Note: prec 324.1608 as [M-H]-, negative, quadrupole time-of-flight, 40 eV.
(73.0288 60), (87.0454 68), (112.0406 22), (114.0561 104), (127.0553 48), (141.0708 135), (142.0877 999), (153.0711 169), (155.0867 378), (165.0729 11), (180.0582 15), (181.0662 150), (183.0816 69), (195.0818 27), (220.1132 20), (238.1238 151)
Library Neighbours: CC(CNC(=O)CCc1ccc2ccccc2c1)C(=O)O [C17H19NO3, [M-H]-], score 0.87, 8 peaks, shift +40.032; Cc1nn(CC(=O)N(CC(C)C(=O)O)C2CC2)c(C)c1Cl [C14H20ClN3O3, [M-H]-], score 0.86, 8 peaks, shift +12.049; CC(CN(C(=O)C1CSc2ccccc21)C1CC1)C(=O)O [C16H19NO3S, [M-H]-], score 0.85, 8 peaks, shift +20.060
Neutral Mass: 325.1678
Formula: C20H23NO3
Fragments: 155.0867 C12H11-, 153.0711 C12H9-, 142.0877 C7H12NO2-
Rdbe: 10
Smiles: CC(CN(C(=O)CCc1ccc2ccccc2c1)C1CC1)C(=O)O
